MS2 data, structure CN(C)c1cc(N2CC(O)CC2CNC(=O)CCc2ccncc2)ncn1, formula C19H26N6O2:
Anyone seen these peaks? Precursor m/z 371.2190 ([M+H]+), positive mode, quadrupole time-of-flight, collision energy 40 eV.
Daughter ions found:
mz:221.140 | int:100 | annotation:C11H17N4O+; mz:203.130 | int:62 | annotation:C11H15N4+; mz:371.219 | int:35 | annotation:C19H27N6O2+; mz:181.109 | int:21 | annotation:C8H13N4O+; mz:139.098 | int:16 | annotation:C6H11N4+;
mz:353.208 | int:14 | annotation:C19H25N6O+; mz:238.166 | int:13 | annotation:C11H20N5O+; mz:134.061 | int:9 | annotation:C8H8NO+; mz:106.065 | int:8 | annotation:C7H8N+; mz:82.065 | int:8 | annotation:C5H8N+;
mz:220.156 | int:7 | annotation:C11H18N5+; mz:151.098 | int:6 | annotation:C7H11N4+; mz:163.098 | int:5 | annotation:C8H11N4+; mz:177.114 | int:4 | annotation:C9H13N4+; mz:239.164 | int:3;
mz:191.127 | int:3 | annotation:C10H15N4+; mz:138.090 | int:2 | annotation:C8H12NO+; mz:95.061 | int:2 | annotation:C5H7N2+
